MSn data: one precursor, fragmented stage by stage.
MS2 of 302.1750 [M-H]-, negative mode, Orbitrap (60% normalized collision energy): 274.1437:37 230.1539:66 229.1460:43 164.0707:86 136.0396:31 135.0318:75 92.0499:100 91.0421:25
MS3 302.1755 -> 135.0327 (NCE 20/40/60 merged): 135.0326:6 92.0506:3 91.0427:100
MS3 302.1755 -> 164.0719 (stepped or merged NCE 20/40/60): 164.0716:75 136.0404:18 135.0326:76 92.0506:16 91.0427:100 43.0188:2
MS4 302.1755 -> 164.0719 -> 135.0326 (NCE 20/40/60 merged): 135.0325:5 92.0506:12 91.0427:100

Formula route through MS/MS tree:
C18H24NO3- -(C11H19O)-> C7H5NO2-
C18H24NO3- -(C9H14O)-> C9H10NO2- -(C2H5)-> C7H5NO2-
From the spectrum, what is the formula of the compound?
C18H25NO3
Give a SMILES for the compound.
C1CCC(CCC(=O)Nc2ccc(C(=O)OCC)cc2)CC1
